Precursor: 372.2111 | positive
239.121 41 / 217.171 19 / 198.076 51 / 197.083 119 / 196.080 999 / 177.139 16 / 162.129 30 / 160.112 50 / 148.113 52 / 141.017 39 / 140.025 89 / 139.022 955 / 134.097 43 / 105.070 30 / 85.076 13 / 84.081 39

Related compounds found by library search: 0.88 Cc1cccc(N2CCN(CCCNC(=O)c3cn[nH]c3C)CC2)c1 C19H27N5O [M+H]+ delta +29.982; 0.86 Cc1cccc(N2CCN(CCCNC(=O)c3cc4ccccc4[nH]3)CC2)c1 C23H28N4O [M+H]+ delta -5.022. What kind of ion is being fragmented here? [M+H]+. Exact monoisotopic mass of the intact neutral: 371.2031. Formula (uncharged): C21H29N3OS. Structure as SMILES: c1cccc(C2CN(C)CCN2CCCNC(=O)c2sccc2CC)c1. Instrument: Bruker timsTOF Pro 2. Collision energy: 40 eV. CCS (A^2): 186.2.
